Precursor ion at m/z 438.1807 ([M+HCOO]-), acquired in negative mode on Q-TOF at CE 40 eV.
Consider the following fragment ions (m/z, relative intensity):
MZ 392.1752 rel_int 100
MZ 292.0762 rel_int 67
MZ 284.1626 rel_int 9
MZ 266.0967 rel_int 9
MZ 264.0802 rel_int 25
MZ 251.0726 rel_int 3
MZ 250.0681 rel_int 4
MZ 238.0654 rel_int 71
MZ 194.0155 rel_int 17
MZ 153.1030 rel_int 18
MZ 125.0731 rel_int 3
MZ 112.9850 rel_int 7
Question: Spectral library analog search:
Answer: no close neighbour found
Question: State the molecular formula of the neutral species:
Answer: C18H27N5O3S
Question: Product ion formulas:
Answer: 392.1752 C18H26N5O3S-; 292.0762 C13H14N3O3S-; 264.0802 C12H14N3O2S-; 238.0654 C10H12N3O2S-; 153.1030 C8H13N2O-
Question: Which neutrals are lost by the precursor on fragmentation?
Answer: CH2O2 (formic acid from the adduct) to 392.1752
Question: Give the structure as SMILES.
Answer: CN(C)S(=O)(=O)c1ccc2c(c1)nc(CCC(=O)NCC1CCCN1)n2C
Question: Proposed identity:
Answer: 3-[5-(dimethylsulfamoyl)-1-methyl-1H-1,3-benzodiazol-2-yl]-N-[(pyrrolidin-2-yl)methyl]propanamide
